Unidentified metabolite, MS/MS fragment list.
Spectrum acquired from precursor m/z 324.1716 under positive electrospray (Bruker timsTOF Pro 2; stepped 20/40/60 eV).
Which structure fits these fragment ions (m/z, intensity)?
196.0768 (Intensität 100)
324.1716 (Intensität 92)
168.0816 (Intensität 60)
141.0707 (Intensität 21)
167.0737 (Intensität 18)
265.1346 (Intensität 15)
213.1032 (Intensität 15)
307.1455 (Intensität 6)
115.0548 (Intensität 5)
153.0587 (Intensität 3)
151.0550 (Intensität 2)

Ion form [M+H]+; neutral M computed as 324.1716 - 1.0073 = 323.1643.
Tolerance 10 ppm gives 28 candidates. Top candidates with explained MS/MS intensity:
C10H23FN7O2P +2.6 ppm, 91%
C19H21N3O2 +2.9 ppm, 99%
C12H18FN9O +7.7 ppm, 96%
The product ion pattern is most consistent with C19H21N3O2 (mass error +2.9 ppm, RDBE 11).
Fragment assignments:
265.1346 C17H17N2O+, loss of C2H5NO
213.1032 C13H13N2O+, loss of C6H9NO
196.0768 C13H10NO+, loss of C6H12N2O
168.0816 C12H10N+, loss of C7H12N2O2
167.0737 C12H9N+, loss of C7H13N2O2
Possible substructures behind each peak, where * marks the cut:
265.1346 *C(NC(=O)c1ccc(-c2ccccc2)nc1C)C1CC1
213.1032 *NC(=O)c1ccc(-c2ccccc2)nc1C
196.0768 *C(=O)c1ccc(-c2ccccc2)nc1C
168.0816 *c1ccc(-c2ccccc2)nc1C
Best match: Cc1nc(-c2ccccc2)ccc1C(=O)NC(CC(N)=O)C1CC1 [C19H21N3O2]
